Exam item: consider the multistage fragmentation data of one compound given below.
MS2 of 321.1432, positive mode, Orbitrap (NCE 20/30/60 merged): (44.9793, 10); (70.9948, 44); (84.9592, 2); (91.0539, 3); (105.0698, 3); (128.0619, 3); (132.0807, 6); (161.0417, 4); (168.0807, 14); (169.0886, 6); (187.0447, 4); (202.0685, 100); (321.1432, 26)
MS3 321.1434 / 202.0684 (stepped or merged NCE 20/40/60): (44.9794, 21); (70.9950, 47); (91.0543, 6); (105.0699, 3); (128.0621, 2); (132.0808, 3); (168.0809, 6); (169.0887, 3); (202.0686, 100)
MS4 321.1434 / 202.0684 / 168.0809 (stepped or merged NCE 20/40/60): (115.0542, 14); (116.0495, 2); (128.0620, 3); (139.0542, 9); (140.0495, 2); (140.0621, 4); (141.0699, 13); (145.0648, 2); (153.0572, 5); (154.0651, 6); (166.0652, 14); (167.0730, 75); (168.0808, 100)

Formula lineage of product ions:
C17H22FN2OS+, minus C5H10FNO gives C12H12NS+, minus H2S gives C12H10N+
Adduct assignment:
[M+H]+
So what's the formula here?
C17H21FN2OS
In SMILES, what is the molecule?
OCC1CC(F)CN1Cc1csc(CCc2ccccc2)n1
